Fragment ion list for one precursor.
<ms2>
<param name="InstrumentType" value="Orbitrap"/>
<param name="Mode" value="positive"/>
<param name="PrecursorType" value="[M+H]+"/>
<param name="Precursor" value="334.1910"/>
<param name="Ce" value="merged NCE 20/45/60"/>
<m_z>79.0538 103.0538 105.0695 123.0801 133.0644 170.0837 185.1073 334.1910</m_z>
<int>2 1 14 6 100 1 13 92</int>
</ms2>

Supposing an [M+H]+ ion, M works out to 334.1910 - 1.0073 = 333.1837 Da.
Candidates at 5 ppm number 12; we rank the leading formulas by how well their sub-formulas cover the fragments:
C11H21F2N9O 0.0 ppm, 100%
C21H23N3O -1.2 ppm, 100%
C18H24FN3O2 -4.6 ppm, 100%
Result: C21H23N3O (-1.2 ppm, RDBE 12). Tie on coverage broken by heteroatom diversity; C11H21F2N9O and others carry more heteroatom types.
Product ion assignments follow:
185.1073 C12H13N2+, loss of C9H11NO
133.0644 C9H9O+, loss of C12H15N3
105.0695 C8H9+, loss of C13H15N3O
Interpreted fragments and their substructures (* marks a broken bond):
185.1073 *CCCC(C*)c1nc2ccccc2[nH]1
133.0644 *C(=O)c1ccc(C)c(C)c1
105.0695 *c1ccc(C)c(C)c1
Spectrum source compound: Cc1ccc(C(=O)N2CCCC(c3nc4ccccc4[nH]3)C2)cc1C, C21H23N3O.
